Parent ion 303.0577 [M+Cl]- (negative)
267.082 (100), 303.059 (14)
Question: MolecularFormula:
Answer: C12H16N2O3S
Question: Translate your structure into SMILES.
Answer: Cc1ccc(S(N)(=O)=O)c(C(=O)NCC2CC2)c1
Question: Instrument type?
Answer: Orbitrap ID-X
Question: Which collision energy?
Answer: NCE 15%
